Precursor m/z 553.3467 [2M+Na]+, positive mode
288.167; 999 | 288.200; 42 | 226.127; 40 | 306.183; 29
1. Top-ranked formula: C14H23N3O2
2. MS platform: Bruker timsTOF Pro 2
3. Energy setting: 40 eV
4. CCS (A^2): 252.5
